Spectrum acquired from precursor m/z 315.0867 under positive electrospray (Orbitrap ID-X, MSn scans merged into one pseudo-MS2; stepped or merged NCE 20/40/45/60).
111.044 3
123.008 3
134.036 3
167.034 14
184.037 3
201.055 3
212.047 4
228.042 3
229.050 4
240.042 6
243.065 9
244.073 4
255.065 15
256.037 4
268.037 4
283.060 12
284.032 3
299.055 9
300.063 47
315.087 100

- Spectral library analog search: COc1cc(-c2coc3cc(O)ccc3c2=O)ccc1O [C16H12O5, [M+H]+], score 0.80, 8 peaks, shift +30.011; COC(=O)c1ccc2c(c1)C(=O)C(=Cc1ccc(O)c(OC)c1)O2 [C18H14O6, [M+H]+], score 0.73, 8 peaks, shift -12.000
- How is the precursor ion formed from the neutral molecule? [M+H]+
- Neutral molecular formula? C17H14O6
- Annotated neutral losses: CH3 (a methyl radical) to 300.063, CH4O (methanol) to 283.060
- What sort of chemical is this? O-methylated isoflavonoids
- Natural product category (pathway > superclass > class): Shikimates and Phenylpropanoids / Isoflavonoids
- Elucidated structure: COc1ccc(-c2coc3cc(O)c(OC)cc3c2=O)cc1O
- Compound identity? Odoratin
- Source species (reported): Dipteryx odorata, Astragalus mongholicus, Astragalus membranaceus and 3 more
